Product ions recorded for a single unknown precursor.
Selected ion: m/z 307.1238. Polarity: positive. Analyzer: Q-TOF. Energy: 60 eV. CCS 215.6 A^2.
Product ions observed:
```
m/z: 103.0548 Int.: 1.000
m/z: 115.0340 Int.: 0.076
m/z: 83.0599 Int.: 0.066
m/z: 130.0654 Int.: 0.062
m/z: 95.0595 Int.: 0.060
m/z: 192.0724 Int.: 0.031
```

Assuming [M+H]+, subtracting the adduct gives 307.1238 - 1.0073 = 306.1165 Da for the neutral.
Taking C14H18N4O2S from the 43 candidates at 10 ppm (+4.8 ppm error, RDBE 8).
Subformula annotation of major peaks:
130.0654 C9H8N+, loss of C5H11N3O2S
115.0340 C4H7N2S+, loss of C10H12N2O2
103.0548 C8H7+, loss of C6H12N4O2S
95.0595 C5H7N2+, loss of C9H12N2O2S
83.0599 C4H7N2+, loss of C10H12N2O2S
Suggested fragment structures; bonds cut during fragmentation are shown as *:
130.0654 *C1Cc2ccccc2C1N
95.0595 *c1c(C)cnn1C
Conclusion: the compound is Cc1cnn(C)c1S(=O)(=O)NC1Cc2ccccc2C1N, formula C14H18N4O2S.
